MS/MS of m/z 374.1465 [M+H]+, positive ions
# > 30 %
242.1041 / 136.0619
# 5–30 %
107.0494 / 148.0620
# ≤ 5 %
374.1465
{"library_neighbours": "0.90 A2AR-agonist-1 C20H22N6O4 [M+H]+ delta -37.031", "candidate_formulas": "C14H28FNO5S2 (-0.2 ppm), C17H19N5O5 (+1.6 ppm), C20H18F3N3O (-2.6 ppm); 40 CHNOPSFCl formulas within 5 ppm", "formula": "C17H19N5O5", "class": "Nucleosides, nucleotides, and analogues / Purine nucleosides", "np_class": "Carbohydrates > Nucleosides > Purine nucleos(t)ides", "name": "N6-(4-Hydroxybenzyl)-adenosine", "smiles": "OCC1OC(n2cnc3c(NCc4ccc(O)cc4)ncnc32)C(O)C1O", "instrument": "Orbitrap ID-X", "collision_energy": "NCE 30%"}
